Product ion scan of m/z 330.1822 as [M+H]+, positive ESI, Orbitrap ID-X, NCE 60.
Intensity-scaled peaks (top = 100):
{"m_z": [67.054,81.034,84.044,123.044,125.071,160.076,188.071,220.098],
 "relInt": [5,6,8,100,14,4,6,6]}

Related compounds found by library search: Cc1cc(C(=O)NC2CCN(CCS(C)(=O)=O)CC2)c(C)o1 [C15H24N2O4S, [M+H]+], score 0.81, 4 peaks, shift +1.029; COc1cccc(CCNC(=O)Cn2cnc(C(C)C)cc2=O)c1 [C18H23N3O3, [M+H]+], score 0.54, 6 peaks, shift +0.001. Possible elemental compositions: C18H23N3O3 (+3.0 ppm), C16H20FN7 (-4.6 ppm), C10H28ClN7OS (-4.7 ppm); 18 CHNOPSFCl formulas within 5 ppm. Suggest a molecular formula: C18H23N3O3. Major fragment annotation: 125.071 C6H9N2O+; 123.044 C7H7O2+; 84.044 C4H6NO+. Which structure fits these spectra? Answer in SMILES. Cc1cc(OC2CCN(C(=O)c3cc(C)oc3C)CC2)nc(C)n1.
